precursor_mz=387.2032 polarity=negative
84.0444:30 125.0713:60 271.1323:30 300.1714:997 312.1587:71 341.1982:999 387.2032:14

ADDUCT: [M+HCOO]-
CANDIDATE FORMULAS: C19H26N4O2 (-1.7 ppm), C11H28ClFN8O (-2.5 ppm), C12H31FN6S2 (+4.2 ppm), C16H29F3O4 (+9.4 ppm); 33 CHNOPSFCl formulas within 10 ppm
FORMULA: C19H26N4O2
FRAGMENTS: 341.1982 C19H25N4O2-; 300.1714 C17H22N3O2-; 125.0713 C6H9N2O-; 84.0444 C4H6NO-
NEUTRAL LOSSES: CH2O2 (formic acid from the adduct) to 341.1982
SMILES: N1(C)CC(CNC(=O)Nc2c(C)noc2CC)C(c2ccccc2)C1
NAME: rac-3-(5-ethyl-3-methyl-1,2-oxazol-4-yl)-1-{[(3R,4R)-1-methyl-4-phenylpyrrolidin-3-yl]methyl}urea
INSTRUMENT: Bruker timsTOF Pro 2
COLLISION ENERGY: 20 eV
CCS: 197.0
